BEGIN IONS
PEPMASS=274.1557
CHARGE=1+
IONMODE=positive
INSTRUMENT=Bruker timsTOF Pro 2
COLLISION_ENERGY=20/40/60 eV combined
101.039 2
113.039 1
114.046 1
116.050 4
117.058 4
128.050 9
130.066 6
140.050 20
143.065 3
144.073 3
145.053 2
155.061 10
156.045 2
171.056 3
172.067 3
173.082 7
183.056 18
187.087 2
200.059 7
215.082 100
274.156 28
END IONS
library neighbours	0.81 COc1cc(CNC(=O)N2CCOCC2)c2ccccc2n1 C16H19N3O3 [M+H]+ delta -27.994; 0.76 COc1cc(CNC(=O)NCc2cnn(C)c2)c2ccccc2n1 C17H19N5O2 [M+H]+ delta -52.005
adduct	[M+H]+
formula	C15H19N3O2
smiles	c1cccc2nc(OC)cc(CNC(=O)N(C)CC)c12
name	3-ethyl-1-[(2-methoxyquinolin-4-yl)methyl]-3-methylurea
